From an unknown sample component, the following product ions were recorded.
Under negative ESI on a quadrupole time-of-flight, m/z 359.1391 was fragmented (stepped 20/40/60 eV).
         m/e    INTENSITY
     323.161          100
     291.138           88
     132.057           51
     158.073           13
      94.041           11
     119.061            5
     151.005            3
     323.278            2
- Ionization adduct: [M+Cl]-
- Formula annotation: C17H20N6O
- SMILES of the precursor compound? COC1CC(CNc2cc(C)nc(C#N)c2)N(c2ccncn2)C1
